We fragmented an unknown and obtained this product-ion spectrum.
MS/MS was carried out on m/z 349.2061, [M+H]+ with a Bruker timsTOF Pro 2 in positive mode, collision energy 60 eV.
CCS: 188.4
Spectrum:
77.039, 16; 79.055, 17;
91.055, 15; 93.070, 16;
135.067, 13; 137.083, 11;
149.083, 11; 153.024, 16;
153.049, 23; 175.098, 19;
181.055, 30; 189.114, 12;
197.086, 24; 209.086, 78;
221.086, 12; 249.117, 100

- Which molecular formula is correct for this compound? C18H28N4OS
- Assigned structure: OC1CCCCC1C1CCCN1c1cc(N2CCSCC2)ncn1
